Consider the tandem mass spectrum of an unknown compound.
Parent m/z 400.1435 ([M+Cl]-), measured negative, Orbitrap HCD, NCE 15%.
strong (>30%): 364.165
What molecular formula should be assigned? C21H23N3O3
Structure, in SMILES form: COC(=O)c1cc(CNC(C)c2ncc(-c3ccccc3)[nH]2)ccc1OC
